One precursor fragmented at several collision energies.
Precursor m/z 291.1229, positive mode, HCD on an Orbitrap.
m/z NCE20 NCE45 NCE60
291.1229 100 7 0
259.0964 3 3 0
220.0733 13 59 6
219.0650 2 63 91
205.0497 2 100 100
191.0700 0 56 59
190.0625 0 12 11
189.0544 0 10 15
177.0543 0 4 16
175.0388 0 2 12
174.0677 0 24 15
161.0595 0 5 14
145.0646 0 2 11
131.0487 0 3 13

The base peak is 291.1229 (C16H19O5+) when the collision energy is low and 205.0497 (C11H9O4+) when it is high.
1. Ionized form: [M+H]+
2. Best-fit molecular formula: C16H18O5
3. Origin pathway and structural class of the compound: Shikimates and Phenylpropanoids > Coumarins
4. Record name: (-)-Toddanol
5. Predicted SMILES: C=C(C)C(O)Cc1c(OC)cc2oc(=O)ccc2c1OC
